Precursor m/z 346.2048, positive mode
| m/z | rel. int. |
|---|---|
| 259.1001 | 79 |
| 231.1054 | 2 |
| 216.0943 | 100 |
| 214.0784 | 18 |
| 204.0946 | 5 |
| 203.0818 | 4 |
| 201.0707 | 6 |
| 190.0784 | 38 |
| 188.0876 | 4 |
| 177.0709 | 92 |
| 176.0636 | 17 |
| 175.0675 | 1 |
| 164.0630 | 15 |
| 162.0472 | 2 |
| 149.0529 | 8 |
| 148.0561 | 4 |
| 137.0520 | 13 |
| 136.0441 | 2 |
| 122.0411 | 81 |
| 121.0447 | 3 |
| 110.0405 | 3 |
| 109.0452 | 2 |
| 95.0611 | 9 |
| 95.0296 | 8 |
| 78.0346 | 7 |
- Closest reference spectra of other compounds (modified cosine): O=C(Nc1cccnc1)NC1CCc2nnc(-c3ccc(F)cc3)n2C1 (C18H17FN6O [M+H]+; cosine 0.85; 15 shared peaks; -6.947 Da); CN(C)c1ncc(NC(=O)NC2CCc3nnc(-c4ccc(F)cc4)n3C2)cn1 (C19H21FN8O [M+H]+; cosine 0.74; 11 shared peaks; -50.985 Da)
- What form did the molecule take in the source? [M+H]+
- Monoisotopic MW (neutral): 345.1965
- Neutral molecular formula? C18H24FN5O
- Tentative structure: CCC(C)(C)NC(=O)NC1CCc2nnc(-c3ccc(F)cc3)n2C1
- What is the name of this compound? 1-[3-(4-fluorophenyl)-5H,6H,7H,8H-[1,2,4]triazolo[4,3-a]pyridin-6-yl]-3-(2-methylbutan-2-yl)urea
- Instrument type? Bruker timsTOF Pro 2
- Collision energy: 60 eV
- CCS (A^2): 183.7
